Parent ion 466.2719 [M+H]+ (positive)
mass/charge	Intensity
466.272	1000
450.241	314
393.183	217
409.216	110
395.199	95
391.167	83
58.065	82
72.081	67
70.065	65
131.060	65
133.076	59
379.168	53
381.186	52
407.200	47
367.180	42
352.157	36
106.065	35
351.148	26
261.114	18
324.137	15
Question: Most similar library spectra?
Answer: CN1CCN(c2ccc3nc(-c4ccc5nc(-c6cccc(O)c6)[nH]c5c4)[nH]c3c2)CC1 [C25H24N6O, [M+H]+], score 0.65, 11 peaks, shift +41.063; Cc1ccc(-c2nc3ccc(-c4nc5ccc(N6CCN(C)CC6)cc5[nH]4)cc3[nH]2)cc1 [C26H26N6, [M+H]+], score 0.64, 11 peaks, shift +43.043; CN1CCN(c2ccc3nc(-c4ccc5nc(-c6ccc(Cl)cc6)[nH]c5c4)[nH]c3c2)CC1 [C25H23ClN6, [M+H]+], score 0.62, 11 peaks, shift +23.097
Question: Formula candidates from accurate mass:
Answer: C26H40ClNO4 (+0.1 ppm), C19H39F4N3O3S (-0.4 ppm), C15H38F3N9S2 (+0.5 ppm), C17H33F6N7O (-1.0 ppm), C28H31N7 (+1.1 ppm); 50 CHNOPSFCl formulas within 5 ppm
Question: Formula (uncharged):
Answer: C28H31N7
Question: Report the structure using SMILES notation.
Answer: Cc1cc(N(C)C)ccc1-c1nc2ccc(-c3nc4ccc(N5CCN(C)CC5)cc4[nH]3)cc2[nH]1
Question: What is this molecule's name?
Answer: Methylproamine
Question: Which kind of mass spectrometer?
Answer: Orbitrap ID-X, MSn scans merged into one pseudo-MS2
Question: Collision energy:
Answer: NCE 20/40/60/75 merged
